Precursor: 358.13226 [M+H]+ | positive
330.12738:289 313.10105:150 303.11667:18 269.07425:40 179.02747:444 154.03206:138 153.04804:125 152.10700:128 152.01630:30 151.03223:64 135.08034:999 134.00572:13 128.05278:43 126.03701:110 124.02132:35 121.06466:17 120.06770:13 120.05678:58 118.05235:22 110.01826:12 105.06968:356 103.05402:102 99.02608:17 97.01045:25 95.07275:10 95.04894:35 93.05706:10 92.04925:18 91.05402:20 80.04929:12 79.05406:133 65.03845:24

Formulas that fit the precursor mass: C16H21ClFN3O3 (-1.6 ppm), C17H19N5O2S (-2.7 ppm), C18H25Cl2NO2 (-3.5 ppm), C17H16FN5O3 (+3.5 ppm); 36 CHNOPSFCl formulas within 5 ppm
What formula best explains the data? C17H19N5O2S
Peak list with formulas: 154.03206 C7H8NOS+, 152.10700 C9H14NO+, 135.08034 C9H11O+, 105.06968 C8H9+, 79.05406 C6H7+
Please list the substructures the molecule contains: amide; methoxy; benzene ring; thiophene
Please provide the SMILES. COc1ccc(CCNC(=O)c2c(-n3cnnn3)sc(C)c2C)cc1
Which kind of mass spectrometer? Orbitrap ID-X
Collision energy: merged NCE 15/20/60
